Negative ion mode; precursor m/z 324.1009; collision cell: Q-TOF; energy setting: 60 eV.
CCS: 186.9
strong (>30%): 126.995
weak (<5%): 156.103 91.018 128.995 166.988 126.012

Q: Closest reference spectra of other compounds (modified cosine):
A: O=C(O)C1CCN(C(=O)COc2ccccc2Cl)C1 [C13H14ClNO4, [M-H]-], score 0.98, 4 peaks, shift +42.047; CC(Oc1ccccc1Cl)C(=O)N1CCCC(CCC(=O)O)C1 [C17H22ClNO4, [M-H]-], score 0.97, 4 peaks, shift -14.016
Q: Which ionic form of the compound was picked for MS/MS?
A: [M-H]-
Q: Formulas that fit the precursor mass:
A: C16H20ClNO4 (+0.3 ppm), C13H22F2NO2PS (+1.5 ppm), C18H11N7 (+1.8 ppm), C10H21ClN5O3P (+3.5 ppm), C7H19ClF3N7S (+5.7 ppm); 56 CHNOPSFCl formulas within 10 ppm
Q: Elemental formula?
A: C16H20ClNO4
Q: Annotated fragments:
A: 156.103 C8H14NO2-, 126.995 C6H4ClO-
Q: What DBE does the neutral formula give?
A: 7
Q: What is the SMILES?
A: O=C(O)CC1CCCN(C(=O)COc2ccc(Cl)cc2)CC1
Q: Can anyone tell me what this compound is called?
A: 2-{1-[2-(4-chlorophenoxy)acetyl]azepan-4-yl}acetic acid
